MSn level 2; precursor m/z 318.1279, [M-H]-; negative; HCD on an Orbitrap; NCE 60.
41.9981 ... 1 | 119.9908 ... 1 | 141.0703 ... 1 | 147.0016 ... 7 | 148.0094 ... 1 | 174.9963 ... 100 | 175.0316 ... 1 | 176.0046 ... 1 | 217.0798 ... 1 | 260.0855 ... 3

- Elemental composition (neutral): C16H21N3O2S
- Which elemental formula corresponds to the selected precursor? C16H20N3O2S-
- Which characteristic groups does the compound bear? nitrile, urea, piperidine, thiophene
- Please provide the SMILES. C1CCN(C(=O)Nc2sc3c(c2C#N)CC(C)(C)OC3)CC1
